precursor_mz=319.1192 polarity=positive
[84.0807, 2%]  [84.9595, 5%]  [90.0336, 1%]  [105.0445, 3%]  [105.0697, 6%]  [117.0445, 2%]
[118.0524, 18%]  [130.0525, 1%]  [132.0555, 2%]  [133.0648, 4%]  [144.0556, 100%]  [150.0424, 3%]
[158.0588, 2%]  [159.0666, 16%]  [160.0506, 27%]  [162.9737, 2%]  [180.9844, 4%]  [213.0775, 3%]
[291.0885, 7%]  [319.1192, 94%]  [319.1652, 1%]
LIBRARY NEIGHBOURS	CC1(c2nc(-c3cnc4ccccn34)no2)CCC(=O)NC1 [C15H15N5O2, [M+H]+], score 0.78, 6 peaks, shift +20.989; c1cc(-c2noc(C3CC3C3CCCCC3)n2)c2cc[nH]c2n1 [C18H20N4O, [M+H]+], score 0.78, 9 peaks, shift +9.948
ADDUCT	[M+H]+
CANDIDATE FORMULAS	C18H14N4O2 (+0.8 ppm), C13H15ClN8 (+3.5 ppm), C7H17ClF2N8O2 (-3.7 ppm), C17H19ClN2O2 (-5.0 ppm); 33 CHNOPSFCl formulas within 5 ppm
FORMULA	C18H14N4O2
SMILES	c1ccc2c(c1)OCCC2c1nc(-c2ccc3nc[nH]c3c2)no1
INSTRUMENT	Orbitrap ID-X
COLLISION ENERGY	stepped or merged NCE 20/45/60
